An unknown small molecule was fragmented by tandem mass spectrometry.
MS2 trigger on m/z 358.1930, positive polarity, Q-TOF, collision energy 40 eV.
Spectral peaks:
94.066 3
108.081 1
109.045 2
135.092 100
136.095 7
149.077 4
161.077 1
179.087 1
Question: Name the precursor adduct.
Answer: [M+H]+
Question: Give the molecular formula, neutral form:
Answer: C20H24FN3O2
Question: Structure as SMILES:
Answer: Cn1cc2c(n1)CCCC2NC(=O)C1(c2cccc(F)c2)CCOCC1
Question: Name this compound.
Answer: 4-(3-fluorophenyl)-N-(2-methyl-4,5,6,7-tetrahydro-2H-indazol-4-yl)oxane-4-carboxamide
